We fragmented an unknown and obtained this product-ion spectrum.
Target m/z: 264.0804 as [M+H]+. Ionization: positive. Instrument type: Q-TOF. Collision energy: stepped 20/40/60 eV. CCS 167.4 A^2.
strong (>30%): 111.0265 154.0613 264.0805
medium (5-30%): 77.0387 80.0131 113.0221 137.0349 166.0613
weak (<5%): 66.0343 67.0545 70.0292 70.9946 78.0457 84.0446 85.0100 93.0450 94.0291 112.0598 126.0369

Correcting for [M+H]+, the parent compound comes out at 264.0804 - 1.0073 = 263.0731 Da.
Considering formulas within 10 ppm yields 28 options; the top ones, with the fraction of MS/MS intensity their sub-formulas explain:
C12H13N3O2S +1.0 ppm, 94%
C9H14FN3O3S -3.3 ppm, 94%
C9H11F2N3O4 +5.2 ppm, 52%
C10H18NO3PS -5.2 ppm, 55%
C11H18ClNO2S -5.9 ppm, 55%
Rather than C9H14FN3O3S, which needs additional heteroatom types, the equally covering C12H13N3O2S is selected (+1.0 ppm, RDBE 8).
The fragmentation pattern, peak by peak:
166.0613 C7H8N3O2+, loss of C5H6S
154.0613 C6H8N3O2+, loss of C6H6S
137.0349 C6H5N2O2+, loss of C6H9NS
111.0265 C6H7S+, loss of C6H7N3O2
80.0131 C4H2NO+, loss of C8H12N2OS
Interpreted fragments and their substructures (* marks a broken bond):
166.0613 *CNC(=O)c1ccc(=O)n(C)n1
154.0613 *NC(=O)c1ccc(=O)n(C)n1
137.0349 *C(=O)c1ccc(=O)n(C)n1
111.0265 *Cc1sccc1C
The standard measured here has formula C12H13N3O2S and structure Cc1ccsc1CNC(=O)c1ccc(=O)n(C)n1.
